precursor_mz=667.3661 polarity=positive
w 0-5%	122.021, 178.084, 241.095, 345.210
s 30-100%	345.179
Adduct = [2M+Na]+
Formula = C17H26N2O4
Fragments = 345.179 C17H26N2NaO4+
Smiles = C1CCCC12OCCC2NC(=O)c1cc(COC(C)(C)C)on1
Instrument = Bruker timsTOF Pro 2
Collision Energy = 60 eV
Ccs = 279.3
